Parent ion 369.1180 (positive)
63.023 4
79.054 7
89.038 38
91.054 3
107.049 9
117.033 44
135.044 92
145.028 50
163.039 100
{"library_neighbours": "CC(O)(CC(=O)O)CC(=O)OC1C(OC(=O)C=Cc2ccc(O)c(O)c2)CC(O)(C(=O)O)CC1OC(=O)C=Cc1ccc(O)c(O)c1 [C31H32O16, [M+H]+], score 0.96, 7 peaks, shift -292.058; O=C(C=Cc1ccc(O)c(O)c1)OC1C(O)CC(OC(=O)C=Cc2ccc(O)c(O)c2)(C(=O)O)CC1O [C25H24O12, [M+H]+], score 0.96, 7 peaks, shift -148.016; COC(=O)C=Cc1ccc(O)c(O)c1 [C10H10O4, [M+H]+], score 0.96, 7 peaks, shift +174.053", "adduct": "[M+H]+", "formula": "C17H20O9", "fragments": "163.039 C9H7O3+, 145.028 C9H5O2+, 135.044 C8H7O2+, 117.033 C8H5O+, 89.038 C7H5+", "class": "Organic oxygen compounds > Organooxygen compounds > Alcohols and polyols", "np_class": "Shikimates and Phenylpropanoids > Phenylpropanoids (C6-C3) > Cinnamic acids and derivatives", "smiles": "COC(=O)C1(O)CC(O)C(O)C(OC(=O)C=Cc2ccc(O)c(O)c2)C1", "reported_from": "Sinoadina racemosa, Chimarrhis turbinata, Centaurea bracteata, Viburnum dilatatum, among others", "instrument": "Orbitrap ID-X", "collision_energy": "NCE 60"}
